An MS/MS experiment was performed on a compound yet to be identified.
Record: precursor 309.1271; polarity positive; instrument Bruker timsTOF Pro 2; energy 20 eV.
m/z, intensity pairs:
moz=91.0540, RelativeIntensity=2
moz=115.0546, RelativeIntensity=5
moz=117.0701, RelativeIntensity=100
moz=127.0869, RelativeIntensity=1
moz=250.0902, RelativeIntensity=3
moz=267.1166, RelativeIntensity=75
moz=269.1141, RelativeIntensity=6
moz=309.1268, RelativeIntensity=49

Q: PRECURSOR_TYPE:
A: [M+H]+
Q: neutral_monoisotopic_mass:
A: 308.1195
Q: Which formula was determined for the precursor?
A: C15H21N2O3S+
Q: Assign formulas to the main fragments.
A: 267.1166 C13H19N2O2S+; 250.0902 C13H16NO2S+; 117.0701 C9H9+; 115.0546 C9H7+
Q: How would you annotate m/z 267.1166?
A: C13H19N2O2S+
Q: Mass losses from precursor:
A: C2H2O (ketene) to 267.1166
Q: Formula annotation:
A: C15H20N2O3S
Q: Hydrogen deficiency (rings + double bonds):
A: 7
Q: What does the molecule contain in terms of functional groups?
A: amide, sulfonamide, benzene ring, pyrrolidine
Q: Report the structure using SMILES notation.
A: CC(=O)NC1CCN(S(=O)(=O)C2CC2c2ccccc2)C1
